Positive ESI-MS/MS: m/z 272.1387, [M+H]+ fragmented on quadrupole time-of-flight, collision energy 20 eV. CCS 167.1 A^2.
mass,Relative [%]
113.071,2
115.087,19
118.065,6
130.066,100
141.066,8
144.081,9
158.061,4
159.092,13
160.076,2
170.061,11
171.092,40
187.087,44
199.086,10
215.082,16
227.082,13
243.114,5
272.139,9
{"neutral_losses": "C2H7N (dimethylamine or ethylamine) to 227.082", "formula": "C15H17N3O2", "name": "3-ethyl-1-[2-(1H-indol-3-yl)acetyl]imidazolidin-4-one", "smiles": "C1(=O)CN(C(=O)Cc2c[nH]c3ccccc23)CN1CC"}
